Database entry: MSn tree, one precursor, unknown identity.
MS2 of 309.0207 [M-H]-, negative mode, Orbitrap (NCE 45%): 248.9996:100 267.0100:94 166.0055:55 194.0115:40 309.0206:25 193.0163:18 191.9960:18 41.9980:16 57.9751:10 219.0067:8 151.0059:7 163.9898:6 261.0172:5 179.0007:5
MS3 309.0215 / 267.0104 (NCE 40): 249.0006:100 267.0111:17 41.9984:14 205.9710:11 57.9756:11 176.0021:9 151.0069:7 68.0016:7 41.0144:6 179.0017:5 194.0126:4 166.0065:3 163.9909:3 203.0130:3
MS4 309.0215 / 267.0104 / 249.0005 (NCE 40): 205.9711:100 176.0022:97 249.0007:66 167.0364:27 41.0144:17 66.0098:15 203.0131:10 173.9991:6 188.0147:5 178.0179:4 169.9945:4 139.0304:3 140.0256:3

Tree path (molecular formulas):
C12H10ClN4O2S-, minus C2H2O gives C10H8ClN4OS-, minus H2O gives C10H6ClN4S-
1. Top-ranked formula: C12H11ClN4O2S
2. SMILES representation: CSc1nc(=O)c(-c2cc(Cl)ccc2NC(C)=O)n[nH]1
